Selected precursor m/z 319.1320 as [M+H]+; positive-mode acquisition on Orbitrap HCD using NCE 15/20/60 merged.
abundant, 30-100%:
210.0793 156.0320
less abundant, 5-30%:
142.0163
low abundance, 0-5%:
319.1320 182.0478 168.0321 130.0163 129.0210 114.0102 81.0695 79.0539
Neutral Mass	318.1247
Formula	C16H19ClN4O
Groups	aniline nitrogen, pyridine, piperidine, pyrimidine, aryl chloride
Smiles	Cc1cccc(OCC2CCCN(c3ncc(Cl)cn3)C2)n1
